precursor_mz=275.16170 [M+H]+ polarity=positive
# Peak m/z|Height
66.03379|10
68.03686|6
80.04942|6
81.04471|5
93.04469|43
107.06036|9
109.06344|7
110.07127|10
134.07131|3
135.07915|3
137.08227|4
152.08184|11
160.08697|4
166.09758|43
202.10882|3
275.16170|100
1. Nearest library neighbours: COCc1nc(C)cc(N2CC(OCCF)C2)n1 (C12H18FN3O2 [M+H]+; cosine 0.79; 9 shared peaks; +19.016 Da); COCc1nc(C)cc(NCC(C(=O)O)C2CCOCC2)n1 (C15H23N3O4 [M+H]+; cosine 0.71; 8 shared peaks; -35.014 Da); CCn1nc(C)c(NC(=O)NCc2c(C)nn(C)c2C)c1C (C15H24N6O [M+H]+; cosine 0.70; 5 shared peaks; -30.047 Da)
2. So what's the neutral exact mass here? 274.1542
3. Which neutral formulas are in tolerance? C13H18N6O (+0.8 ppm), C13H26N2S2 (+2.5 ppm), C10H19FN6O2 (-3.4 ppm), C18H20F2 (+4.1 ppm), C12H22F4O2 (-4.3 ppm); 6 CHNOPSFCl formulas within 5 ppm
4. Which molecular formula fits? C13H18N6O
5. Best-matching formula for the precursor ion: C13H19N6O+
6. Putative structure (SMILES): n1c(N2CC(c3n[nH]c(C)n3)C2)cc(C)nc1COC
7. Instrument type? Orbitrap ID-X
8. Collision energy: merged NCE 20/45/60
